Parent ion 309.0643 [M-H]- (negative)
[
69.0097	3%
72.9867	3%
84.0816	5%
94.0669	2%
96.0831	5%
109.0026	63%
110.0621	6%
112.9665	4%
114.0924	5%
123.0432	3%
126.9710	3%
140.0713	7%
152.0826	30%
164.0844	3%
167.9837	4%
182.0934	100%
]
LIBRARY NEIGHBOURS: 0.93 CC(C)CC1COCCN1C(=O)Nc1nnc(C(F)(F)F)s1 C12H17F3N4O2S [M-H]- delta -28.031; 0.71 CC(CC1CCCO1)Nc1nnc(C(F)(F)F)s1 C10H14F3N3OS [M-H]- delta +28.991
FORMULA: C10H13F3N4O2S
FRAGMENTS: 167.9837 C3HF3N3S-, 140.0713 C7H10NO2-, 114.0924 C6H12NO-, 96.0831 C6H10N-, 84.0816 C5H10N-
SMILES: CCC1COCCN1C(=O)Nc1nnc(C(F)(F)F)s1
INSTRUMENT: Bruker timsTOF Pro 2
COLLISION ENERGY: 60 eV
CCS: 164.6
